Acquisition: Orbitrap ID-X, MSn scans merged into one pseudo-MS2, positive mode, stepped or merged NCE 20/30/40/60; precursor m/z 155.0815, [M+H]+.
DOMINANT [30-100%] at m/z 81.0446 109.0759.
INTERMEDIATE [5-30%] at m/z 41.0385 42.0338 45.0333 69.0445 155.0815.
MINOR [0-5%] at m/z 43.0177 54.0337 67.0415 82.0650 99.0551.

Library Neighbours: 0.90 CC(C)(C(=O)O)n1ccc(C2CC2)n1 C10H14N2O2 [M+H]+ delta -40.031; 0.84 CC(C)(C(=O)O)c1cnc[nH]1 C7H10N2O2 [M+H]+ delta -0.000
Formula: C7H10N2O2
Fragments: 109.0759 C6H9N2+; 81.0446 C4H5N2+; 69.0445 C3H5N2+; 45.0333 C2H5O+; 41.0385 C3H5+
Rdbe: 4
Name: 2-(1H-pyrazol-1-yl)butanoic acid
Smiles: CCC(C(=O)O)n1cccn1
